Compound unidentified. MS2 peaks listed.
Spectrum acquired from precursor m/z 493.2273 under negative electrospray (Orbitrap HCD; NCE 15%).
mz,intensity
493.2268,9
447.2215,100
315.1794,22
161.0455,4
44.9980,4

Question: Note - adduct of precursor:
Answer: [M+HCOO]-
Question: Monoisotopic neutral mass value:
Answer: 448.2308
Question: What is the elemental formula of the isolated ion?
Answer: C22H37O12-
Question: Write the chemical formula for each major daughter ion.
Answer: 447.2215 C21H35O10-, 315.1794 C16H27O6-, 161.0455 C6H9O5-, 44.9980 CHO2-
Question: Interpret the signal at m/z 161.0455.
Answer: C6H9O5-
Question: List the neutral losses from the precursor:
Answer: CH2O2 (formic acid from the adduct) to 447.2215
Question: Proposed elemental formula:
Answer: C21H36O10
Question: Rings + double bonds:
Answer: 4
Question: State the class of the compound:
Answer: Lipids and lipid-like molecules > Fatty Acyls > Fatty acyl glycosides
Question: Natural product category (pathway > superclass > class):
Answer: Terpenoids; Monoterpenoids; Acyclic monoterpenoids
Question: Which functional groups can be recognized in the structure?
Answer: alcohol, glycoside, prenyl
Question: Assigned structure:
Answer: C=CC(C)(CCC=C(C)C)OC1OC(COC2OCC(O)C(O)C2O)C(O)C(O)C1O
Question: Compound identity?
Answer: (R)-Linalyl beta-vicianoside
Question: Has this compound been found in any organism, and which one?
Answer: Vincetoxicum mongolicum
